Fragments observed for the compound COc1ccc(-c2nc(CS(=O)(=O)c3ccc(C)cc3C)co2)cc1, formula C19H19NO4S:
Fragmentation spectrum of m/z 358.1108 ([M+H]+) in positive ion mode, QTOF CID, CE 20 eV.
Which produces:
- abundant: 188.072 / 358.111
- less abundant: 133.065 / 160.077
CCS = 186.1
